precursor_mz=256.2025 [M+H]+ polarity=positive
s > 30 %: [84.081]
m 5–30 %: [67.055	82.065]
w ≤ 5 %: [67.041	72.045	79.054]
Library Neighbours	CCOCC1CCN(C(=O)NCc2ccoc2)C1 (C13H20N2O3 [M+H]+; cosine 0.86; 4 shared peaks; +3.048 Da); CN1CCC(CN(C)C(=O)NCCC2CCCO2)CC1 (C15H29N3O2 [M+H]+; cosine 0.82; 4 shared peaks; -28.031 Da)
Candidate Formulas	C13H25N3O2 (+2.1 ppm)
Formula	C13H25N3O2
Smiles	CCNC(=O)NC1CCN(C(=O)CC(C)C)CC1
Instrument	Bruker timsTOF Pro 2
Collision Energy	60 eV
Ccs	161.4
